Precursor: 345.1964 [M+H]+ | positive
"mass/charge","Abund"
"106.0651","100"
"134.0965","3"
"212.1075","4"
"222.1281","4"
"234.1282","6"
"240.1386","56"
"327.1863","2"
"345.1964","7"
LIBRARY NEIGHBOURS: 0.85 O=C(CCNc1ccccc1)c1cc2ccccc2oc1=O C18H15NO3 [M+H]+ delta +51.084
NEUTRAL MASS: 344.1889
FORMULA: C23H24N2O
GROUPS: ketone, benzene ring, pyridine
SMILES: CC(CCc1ccccn1)(CCc1ccccn1)C(=O)c1ccccc1
INSTRUMENT: Orbitrap ID-X
COLLISION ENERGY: 30% (normalized)
